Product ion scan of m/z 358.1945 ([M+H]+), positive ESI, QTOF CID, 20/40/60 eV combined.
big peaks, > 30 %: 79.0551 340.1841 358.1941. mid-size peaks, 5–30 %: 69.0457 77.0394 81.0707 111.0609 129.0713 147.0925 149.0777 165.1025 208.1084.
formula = C17H25F2N3O3
smiles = CC(F)(F)C1(C(=O)NC2CC(Cn3cccn3)CC2O)CCOCC1
